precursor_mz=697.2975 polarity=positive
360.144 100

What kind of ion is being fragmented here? [2M+Na]+
What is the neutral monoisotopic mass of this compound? 337.1539
Formula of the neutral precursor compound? C18H19N5O2
Instrument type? Bruker timsTOF Pro 2
Which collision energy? 20/40/60 eV combined
Collision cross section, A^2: 249.3
